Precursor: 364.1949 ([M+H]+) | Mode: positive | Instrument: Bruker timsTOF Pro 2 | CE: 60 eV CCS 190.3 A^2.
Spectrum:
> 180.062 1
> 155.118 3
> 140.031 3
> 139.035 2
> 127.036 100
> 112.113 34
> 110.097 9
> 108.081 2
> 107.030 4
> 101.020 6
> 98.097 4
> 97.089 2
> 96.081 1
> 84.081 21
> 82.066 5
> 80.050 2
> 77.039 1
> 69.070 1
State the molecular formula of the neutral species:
C18H23F2N5O
Structure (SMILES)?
CCN1CCC(NC(=O)c2nnn(Cc3ccc(F)cc3F)c2C)CC1
Proper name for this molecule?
1-[(2,4-difluorophenyl)methyl]-N-(1-ethylpiperidin-4-yl)-5-methyl-1H-1,2,3-triazole-4-carboxamide
